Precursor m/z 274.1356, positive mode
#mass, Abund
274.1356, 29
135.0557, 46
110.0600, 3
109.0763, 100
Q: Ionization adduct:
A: [M+H]+
Q: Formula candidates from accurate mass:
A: C7H18ClF2N7 (+1.1 ppm), C15H16FN3O (+2.1 ppm), C13H21FNO2P (-3.9 ppm), C14H21ClFNO (-4.6 ppm); 15 CHNOPSFCl formulas within 10 ppm
Q: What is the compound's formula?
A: C15H16FN3O
Q: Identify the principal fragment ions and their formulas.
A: 135.0557 C7H7N2O+; 109.0763 C6H9N2+
Q: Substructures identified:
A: urea, benzene ring, pyridine, aryl fluoride
Q: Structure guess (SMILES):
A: Cc1cnccc1NC(=O)NCCc1cccc(F)c1
Q: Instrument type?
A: Bruker timsTOF Pro 2
Q: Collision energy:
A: 20 eV
Q: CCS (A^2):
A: 165.2
